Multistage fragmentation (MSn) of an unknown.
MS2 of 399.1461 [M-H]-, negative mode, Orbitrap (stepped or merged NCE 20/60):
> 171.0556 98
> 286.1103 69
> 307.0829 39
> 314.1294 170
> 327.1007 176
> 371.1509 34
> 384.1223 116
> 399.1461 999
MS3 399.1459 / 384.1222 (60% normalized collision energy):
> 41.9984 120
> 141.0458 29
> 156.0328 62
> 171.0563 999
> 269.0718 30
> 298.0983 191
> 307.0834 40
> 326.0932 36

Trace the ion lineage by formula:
C23H19N4O3-, minus CH3 gives C22H16N4O3-
1. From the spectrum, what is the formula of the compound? C23H20N4O3
2. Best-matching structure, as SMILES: CN1C(=O)C(c2c(-c3ccccc3)[nH]c3c2c(=O)n(C)c(=O)n3C)c2ccccc21
